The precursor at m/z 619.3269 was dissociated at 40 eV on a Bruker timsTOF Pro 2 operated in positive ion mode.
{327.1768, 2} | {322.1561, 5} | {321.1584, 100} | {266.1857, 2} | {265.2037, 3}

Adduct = [2M+Na]+
Neutral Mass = 298.1681
Formula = C18H22N2O2
Precursor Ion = C36H44N4NaO4+
Fragments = 321.1584 C18H22N2NaO2+
